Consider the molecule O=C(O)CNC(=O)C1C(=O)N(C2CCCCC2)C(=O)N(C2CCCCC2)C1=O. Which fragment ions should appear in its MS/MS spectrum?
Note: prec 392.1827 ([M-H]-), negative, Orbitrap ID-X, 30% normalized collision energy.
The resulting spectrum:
Low (0-5%)	348.1914 [C18H26N3O4-]
Mid (5-30%)	100.0035 [C3H2NO3-]
High (30-100%)	291.1703 [C16H23N2O3-]
